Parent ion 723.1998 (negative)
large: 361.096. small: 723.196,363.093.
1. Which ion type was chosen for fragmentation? [2M-H]-
2. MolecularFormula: C18H19ClN2O4
3. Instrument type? Bruker timsTOF Pro 2
4. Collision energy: 20 eV
5. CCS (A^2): 247.9
